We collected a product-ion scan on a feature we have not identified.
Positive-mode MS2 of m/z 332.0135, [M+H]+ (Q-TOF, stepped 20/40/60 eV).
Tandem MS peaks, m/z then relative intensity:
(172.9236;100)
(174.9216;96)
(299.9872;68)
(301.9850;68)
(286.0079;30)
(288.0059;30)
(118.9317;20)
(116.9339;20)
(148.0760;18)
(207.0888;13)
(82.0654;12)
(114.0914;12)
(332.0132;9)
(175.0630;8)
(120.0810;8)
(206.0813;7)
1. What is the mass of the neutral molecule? 331.0055
2. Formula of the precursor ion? C12H15BrNO5+
3. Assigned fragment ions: 299.9872 C11H11BrNO4+, 286.0079 C11H13BrNO3+, 172.9236 C5H2BrO2+
4. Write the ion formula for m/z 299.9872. C11H11BrNO4+
5. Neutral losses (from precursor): CH4O (methanol) to 299.9872; CH2O2 (formic acid (or H2O + CO)) to 286.0079
6. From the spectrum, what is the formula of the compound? C12H14BrNO5
7. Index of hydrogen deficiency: 6
8. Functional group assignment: carboxylic acid, amide, methoxy, pyrrolidine, furan, aryl bromide
9. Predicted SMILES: COCC1(C(=O)O)CCCN1C(=O)c1coc(Br)c1
10. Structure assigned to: 1-(5-bromofuran-3-carbonyl)-2-(methoxymethyl)pyrrolidine-2-carboxylic acid
